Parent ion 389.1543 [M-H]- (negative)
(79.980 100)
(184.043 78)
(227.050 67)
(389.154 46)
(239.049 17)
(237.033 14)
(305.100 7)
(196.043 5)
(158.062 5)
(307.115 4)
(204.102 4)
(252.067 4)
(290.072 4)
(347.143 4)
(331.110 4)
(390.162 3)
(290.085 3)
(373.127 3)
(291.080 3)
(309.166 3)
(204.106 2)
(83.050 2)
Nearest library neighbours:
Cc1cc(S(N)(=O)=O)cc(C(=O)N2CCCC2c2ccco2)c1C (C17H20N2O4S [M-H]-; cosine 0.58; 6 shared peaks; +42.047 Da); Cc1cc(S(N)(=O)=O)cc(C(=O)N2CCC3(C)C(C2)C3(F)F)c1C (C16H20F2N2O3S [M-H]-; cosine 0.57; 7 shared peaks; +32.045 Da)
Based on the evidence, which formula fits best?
C20H26N2O4S
Write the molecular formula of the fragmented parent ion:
C20H25N2O4S-
Compound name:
3,4-dimethyl-5-[2-(5-methylfuran-2-yl)azepane-1-carbonyl]benzene-1-sulfonamide
Suggested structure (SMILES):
C1(c2ccc(C)o2)CCCCCN1C(=O)c1cc(S(N)(=O)=O)cc(C)c1C
Instrument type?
Bruker timsTOF Pro 2
Energy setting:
40 eV
Collision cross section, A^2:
210.7
